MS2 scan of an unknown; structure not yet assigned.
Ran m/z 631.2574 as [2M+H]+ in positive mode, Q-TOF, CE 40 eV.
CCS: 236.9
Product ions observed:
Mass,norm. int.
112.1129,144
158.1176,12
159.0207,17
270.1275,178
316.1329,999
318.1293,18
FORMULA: C13H21N3O4S
GROUPS: carboxylic acid; sulfonamide; pyrazole
NAME: 1-[(3,5-dimethyl-1H-pyrazol-4-yl)sulfonyl]azocane-2-carboxylic acid
SMILES: Cc1n[nH]c(C)c1S(=O)(=O)N1CCCCCCC1C(=O)O
